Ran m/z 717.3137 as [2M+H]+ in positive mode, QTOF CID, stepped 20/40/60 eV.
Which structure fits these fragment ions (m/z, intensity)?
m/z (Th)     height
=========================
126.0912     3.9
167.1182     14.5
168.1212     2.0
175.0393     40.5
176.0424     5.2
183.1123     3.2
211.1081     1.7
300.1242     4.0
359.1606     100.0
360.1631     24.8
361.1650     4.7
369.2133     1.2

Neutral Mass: 358.1529
Formula: C19H22N2O5
Fragments: 359.1606 C19H23N2O5+, 175.0393 C10H7O3+, 167.1182 C9H15N2O+
Groups: amide, methoxy, benzene ring, pyrrolidine, furan
Smiles: CNC(=O)C12CCOCC1CN(C(=O)c1coc3ccc(OC)cc13)C2
Name: (3aR,7aR)-2-(5-methoxy-1-benzofuran-3-carbonyl)-N-methyl-octahydropyrano[3,4-c]pyrrole-7a-carboxamide
